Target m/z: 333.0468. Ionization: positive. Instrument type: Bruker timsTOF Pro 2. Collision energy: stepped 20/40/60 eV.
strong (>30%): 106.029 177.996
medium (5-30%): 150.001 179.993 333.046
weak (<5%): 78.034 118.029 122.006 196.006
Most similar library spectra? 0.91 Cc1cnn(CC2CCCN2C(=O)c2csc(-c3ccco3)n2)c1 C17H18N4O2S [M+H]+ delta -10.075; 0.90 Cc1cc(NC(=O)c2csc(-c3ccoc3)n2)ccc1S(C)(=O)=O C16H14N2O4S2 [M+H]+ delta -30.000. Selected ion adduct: [M+H]+. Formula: C16H13ClN2O2S. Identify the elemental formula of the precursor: C16H14ClN2O2S+. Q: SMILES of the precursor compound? Cc1ccc(N(C)C(=O)c2csc(-c3ccco3)n2)cc1Cl.
